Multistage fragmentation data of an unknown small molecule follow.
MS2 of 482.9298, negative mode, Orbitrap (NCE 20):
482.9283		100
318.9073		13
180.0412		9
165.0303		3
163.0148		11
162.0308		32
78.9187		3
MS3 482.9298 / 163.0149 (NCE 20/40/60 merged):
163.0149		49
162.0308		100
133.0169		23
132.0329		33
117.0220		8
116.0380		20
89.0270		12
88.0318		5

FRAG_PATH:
C16H13Br2N4O4-, minus C9H10Br2N2O gives C7H3N2O3-
{"adduct": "[M-H]-", "formula": "C16H14Br2N4O4", "smiles": "Cc1c(Br)cc(NCC(=O)NN=Cc2cc([N+](=O)[O-])ccc2O)cc1Br", "name": "L67"}
